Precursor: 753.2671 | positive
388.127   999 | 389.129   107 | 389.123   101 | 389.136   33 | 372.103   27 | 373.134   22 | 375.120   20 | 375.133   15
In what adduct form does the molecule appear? [2M+Na]+
Exact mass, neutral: 365.1376
Neutral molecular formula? C20H19N3O4
Which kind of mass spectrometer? Bruker timsTOF Pro 2
Collision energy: stepped 20/40/60 eV
